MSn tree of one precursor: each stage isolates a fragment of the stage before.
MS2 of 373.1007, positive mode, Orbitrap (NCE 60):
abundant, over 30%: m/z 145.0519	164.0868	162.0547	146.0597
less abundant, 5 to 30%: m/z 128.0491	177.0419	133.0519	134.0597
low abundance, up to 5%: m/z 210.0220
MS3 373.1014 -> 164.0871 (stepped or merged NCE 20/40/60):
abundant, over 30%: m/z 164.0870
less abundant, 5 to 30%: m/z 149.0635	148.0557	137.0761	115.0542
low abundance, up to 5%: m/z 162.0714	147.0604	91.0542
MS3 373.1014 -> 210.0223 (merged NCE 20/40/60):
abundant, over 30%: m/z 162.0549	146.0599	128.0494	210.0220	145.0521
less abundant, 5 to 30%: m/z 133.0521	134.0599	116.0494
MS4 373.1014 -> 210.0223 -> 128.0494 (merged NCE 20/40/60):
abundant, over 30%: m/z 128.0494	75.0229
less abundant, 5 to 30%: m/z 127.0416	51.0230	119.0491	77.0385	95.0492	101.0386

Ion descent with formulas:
C19H18FN2O3S+ -(C9H7NO3S)-> C10H11FN+
C19H18FN2O3S+ -(C10H10FN)-> C9H8NO3S+ -(H2O3S)-> C9H6N+
- Which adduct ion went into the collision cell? [M+H]+
- Suggest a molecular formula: C19H17FN2O3S
- SMILES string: Cc1cc(F)cc2c1CN(S(=O)(=O)c1ccc3[nH]c(=O)ccc3c1)CC2
